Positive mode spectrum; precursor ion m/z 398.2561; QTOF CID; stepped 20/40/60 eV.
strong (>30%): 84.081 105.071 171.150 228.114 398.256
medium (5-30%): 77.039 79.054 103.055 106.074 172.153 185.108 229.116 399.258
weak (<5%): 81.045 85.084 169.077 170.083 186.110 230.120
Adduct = [M+H]+
Formula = C22H31N5O2
Smiles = O=C(NCc1nccn1CCc1ccccc1)N1CCCC1CN1CCOCC1
